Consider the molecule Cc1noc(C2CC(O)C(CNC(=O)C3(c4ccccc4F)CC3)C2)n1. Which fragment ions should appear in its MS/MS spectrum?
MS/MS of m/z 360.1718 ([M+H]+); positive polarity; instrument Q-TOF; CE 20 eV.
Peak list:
360.1729(0.466);342.1617(1.000);192.0827(0.056);180.1134(0.069);180.0828(0.137);163.0880(0.066);163.0564(0.782);135.0616(0.741)
Ion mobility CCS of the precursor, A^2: 187.9
